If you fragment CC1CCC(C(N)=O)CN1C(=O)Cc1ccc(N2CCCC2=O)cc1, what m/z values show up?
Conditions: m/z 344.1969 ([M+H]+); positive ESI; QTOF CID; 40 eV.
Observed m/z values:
strong (>30%): 174.092 126.092 98.097
medium (5-30%): 143.118 114.092 202.087 106.065
weak (<5%): 125.109 131.086 186.127 175.100 299.177
CCS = 177.2
